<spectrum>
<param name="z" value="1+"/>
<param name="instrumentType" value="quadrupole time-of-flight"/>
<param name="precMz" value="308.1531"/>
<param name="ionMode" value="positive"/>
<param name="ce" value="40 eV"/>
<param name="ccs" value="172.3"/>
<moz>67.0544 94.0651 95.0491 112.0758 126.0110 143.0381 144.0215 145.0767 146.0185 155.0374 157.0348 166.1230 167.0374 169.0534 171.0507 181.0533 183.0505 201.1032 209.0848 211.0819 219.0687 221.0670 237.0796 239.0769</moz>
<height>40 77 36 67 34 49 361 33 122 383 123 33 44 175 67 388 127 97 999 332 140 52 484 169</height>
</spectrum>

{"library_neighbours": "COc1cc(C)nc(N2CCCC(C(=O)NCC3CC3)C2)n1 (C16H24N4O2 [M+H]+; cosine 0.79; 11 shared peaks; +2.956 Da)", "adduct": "[M+H]+", "formula": "C16H22ClN3O", "precursor_ion": "C16H23ClN3O+", "fragments": "237.0796 C12H14ClN2O+; 219.0687 C12H12ClN2+; 209.0848 C11H14ClN2+; 181.0533 C9H10ClN2+; 169.0534 C8H10ClN2+; 155.0374 C7H8ClN2+; 112.0758 C6H10NO+; 94.0651 C6H8N+", "groups": "amide, pyridine, piperidine, aryl chloride", "smiles": "C1CC(C(=O)NCC2CC2)CN(c2nccc(C)c2Cl)C1"}
